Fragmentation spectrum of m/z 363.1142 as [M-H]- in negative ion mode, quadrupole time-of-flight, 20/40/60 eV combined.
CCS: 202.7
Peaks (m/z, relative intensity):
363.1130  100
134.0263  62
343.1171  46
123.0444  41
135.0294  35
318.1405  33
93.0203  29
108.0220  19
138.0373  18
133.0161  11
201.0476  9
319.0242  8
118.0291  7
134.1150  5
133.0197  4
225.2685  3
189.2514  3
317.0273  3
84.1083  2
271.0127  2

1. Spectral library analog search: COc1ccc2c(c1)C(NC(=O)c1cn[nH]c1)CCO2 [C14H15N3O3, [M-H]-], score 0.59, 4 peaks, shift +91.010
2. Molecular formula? C18H18F2N2O4
3. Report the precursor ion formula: C18H17F2N2O4-
4. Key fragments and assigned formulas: 133.0161 C7H3NO2-, 123.0444 C7H7O2-, 108.0220 C6H4O2-
5. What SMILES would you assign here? COc1ccc2c(c1)C(NC(=O)c1cncc(OCC(F)F)c1)CCO2
